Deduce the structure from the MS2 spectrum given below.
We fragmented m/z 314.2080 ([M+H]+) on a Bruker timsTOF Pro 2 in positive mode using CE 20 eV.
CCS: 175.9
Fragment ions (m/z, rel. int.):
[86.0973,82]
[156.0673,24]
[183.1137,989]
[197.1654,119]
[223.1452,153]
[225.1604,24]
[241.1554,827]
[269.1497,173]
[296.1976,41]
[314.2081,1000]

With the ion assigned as [M+H]+, the free molecule has mass 314.2080 - 1.0073 = 313.2007.
Filtering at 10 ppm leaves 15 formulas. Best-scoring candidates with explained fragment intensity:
C15H27N3O4 +1.8 ppm, 96%
C10H28ClN7O2 +4.5 ppm, 50%
C9H28N7O3P +5.1 ppm, 50%
We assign C15H27N3O4, which fits the MS/MS peaks best (+1.8 ppm; RDBE = 4).
Identify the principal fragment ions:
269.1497 C13H21N2O4+, loss of dimethylamine or ethylamine (C2H7N)
241.1554 C12H21N2O3+, loss of C3H7NO
223.1452 C12H19N2O2+, loss of C3H9NO2
197.1654 C11H21N2O+, loss of C4H7NO3
183.1137 C9H15N2O2+, loss of C6H13NO2
Result: 2-{[1-(dimethylcarbamoyl)piperidin-3-yl]formamido}-3,3-dimethylbutanoic acid | C15H27N3O4 | CN(C)C(=O)N1CCCC(C(=O)NC(C(=O)O)C(C)(C)C)C1
